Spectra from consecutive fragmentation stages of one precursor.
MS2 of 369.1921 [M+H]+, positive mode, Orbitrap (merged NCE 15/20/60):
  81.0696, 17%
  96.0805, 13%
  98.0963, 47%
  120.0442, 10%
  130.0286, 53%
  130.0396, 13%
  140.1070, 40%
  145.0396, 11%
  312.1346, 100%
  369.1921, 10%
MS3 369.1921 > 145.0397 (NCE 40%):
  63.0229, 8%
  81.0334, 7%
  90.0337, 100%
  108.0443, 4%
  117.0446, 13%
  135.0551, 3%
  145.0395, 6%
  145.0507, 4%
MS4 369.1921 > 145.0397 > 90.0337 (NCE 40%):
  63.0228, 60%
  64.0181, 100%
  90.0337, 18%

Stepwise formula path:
C20H25N4O3+ -(C12H20N2O2)-> C8H5N2O+ -(C2HNO)-> C6H4N+
{"formula": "C20H24N4O3", "smiles": "CC(=O)NC(c1nc(-c2ccc(C(=O)NC3CC3)cc2)no1)C1CCCC1", "name": "4-{5-[cyclopentyl(acetamido)methyl]-1,2,4-oxadiazol-3-yl}-N-cyclopropylbenzamide"}
